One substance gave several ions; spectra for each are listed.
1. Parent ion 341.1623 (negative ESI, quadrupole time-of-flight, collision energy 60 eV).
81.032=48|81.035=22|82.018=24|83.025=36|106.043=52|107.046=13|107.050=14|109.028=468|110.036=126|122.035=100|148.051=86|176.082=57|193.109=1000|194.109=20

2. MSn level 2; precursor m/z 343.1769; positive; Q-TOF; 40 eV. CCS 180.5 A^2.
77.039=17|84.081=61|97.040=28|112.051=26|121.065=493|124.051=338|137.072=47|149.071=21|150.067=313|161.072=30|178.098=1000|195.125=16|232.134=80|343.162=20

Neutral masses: 342.1696 from 341.1623 as [M-H]-, 342.1696 from 343.1769 as [M+H]+.
- Molecular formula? C18H22N4O3
- Assign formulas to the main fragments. from the [M+H]+ precursor, 232.134 C14H18NO2+, 178.098 C9H12N3O+, 150.067 C7H8N3O+, 124.051 C5H6N3O+, 121.065 C8H9O+
- Enter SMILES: COc1ccc(CC(=O)NC2CCCN(c3ncc[nH]c3=O)C2)cc1
